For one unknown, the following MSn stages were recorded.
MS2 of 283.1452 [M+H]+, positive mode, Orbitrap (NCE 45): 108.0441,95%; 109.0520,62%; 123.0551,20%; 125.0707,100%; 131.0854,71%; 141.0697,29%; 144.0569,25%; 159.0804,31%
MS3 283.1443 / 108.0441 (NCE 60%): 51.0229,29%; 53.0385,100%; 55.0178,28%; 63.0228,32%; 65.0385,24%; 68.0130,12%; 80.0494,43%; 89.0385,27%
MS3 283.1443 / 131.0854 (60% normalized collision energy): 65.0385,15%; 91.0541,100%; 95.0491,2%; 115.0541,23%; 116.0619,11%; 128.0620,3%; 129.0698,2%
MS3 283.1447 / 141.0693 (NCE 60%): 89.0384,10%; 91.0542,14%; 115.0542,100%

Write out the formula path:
C17H19N2O2+, minus C11H13NO gives C6H6NO+
C17H19N2O2+, minus C7H8N2O2 gives C10H11+
C17H19N2O2+, minus C6H10N2O2 gives C11H9+
Formula: C17H18N2O2
Smiles: CC1(c2ccccc2)CC1C(=O)NCc1cncc(O)c1
